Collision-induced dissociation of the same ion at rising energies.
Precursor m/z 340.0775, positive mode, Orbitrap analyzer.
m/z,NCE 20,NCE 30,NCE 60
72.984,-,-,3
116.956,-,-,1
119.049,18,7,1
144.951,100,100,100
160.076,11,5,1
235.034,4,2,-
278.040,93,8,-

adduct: [M+H]+
fragments: 278.040 C14H13ClNOS+, 160.076 C10H10NO+, 144.951 C5H2ClOS+, 119.049 C8H7O+
formula: C16H18ClNO3S
smiles: Cc1ccc(C(CNC(=O)c2ccc(Cl)s2)OCCO)cc1
